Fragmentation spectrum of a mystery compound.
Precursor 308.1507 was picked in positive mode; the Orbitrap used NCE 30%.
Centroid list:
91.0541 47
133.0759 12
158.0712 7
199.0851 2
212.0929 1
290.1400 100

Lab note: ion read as [M+H]+, so M = 308.1507 - 1.0073 = 307.1434 Da.
5 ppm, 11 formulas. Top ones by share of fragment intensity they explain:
C17H17N5O +0.4 ppm, 100%
C9H21N7O3S +2.5 ppm, 89%
C14H18FN5O2 -3.4 ppm, 99%
C16H21NO5 +4.7 ppm, 86%
Parsimony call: C17H17N5O (+0.4 ppm, RDBE 12) beats C14H18FN5O2, which covers the fragments equally but needs more heteroatom kinds.
Product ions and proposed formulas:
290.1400 C17H16N5+, loss of water (H2O)
158.0712 C9H8N3+, loss of C8H10N2O
91.0541 C7H7+, loss of C10H11N5O; benzyl/tropylium
Everything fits Ogerin, C17H17N5O, SMILES c1ccc(CNc2nc(N)nc(-c3ccccc3CO)n2)cc1.
